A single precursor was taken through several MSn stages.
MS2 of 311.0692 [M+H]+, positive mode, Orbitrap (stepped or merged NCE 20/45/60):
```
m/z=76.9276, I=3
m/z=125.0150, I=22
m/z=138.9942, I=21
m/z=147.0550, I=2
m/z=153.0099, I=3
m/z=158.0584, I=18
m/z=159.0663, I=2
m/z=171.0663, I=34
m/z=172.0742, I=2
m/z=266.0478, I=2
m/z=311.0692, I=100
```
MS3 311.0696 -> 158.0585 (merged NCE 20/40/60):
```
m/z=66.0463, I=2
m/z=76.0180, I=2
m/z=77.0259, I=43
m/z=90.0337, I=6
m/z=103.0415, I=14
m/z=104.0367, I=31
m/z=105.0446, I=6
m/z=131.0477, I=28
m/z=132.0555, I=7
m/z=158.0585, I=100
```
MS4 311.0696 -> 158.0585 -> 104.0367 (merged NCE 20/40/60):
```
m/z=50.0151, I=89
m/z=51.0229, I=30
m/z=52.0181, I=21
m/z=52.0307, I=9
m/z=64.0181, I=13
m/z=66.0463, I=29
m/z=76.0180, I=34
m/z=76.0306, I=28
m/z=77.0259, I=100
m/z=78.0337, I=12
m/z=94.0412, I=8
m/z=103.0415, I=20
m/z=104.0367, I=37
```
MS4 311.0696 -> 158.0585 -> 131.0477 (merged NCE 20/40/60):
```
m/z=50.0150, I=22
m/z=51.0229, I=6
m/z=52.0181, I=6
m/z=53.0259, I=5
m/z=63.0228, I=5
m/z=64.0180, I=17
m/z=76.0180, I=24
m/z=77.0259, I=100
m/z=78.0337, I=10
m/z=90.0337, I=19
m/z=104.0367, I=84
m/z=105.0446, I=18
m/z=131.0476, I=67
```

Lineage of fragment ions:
C16H12ClN4O+ -(C8H6ClO)-> C8H6N4+ -(C2H2N2)-> C6H4N2+
C16H12ClN4O+ -(C8H6ClO)-> C8H6N4+ -(CHN)-> C7H5N3+
Formula	C16H11ClN4O
Smiles	O=C(Cn1c2ccccc2n2ncnc12)c1ccc(Cl)cc1
